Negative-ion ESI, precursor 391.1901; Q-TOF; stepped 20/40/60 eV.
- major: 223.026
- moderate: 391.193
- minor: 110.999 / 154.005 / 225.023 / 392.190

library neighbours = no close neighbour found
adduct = [M-H]-
neutral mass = 392.1979
candidate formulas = C20H29ClN4O2 (-1.3 ppm), C14H29F4N4O2P (+2.4 ppm), C26H24N4 (-6.9 ppm), C19H23F3N6 (+9.6 ppm); 87 CHNOPSFCl formulas within 10 ppm
formula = C20H29ClN4O2
fragments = 154.005 C7H5ClNO-
rdbe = 8
smiles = CN1CCC(C2CCN(C(=O)NCCNC(=O)c3ccc(Cl)cc3)C2)CC1
